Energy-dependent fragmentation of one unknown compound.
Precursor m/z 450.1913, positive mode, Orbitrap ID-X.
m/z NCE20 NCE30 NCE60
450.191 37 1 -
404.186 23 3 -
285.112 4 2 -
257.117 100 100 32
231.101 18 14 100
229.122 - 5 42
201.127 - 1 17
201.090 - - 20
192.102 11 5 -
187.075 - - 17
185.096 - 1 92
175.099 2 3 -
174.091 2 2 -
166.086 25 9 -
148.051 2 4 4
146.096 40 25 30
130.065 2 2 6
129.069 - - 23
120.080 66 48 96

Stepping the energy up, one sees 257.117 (C16H17O3+) lose its lead to 231.101 (C14H15O3+).
ADDUCT	[M+H]+
FORMULA	C26H27NO6
CLASS	Carboxylic acids and derivatives / Amino acids, peptides, and analogues
SMILES	C(c1ccccc1)C(NC(=O)C(C)Oc1ccc2c3c(c(=O)oc2c1C)CCCC3)C(=O)O
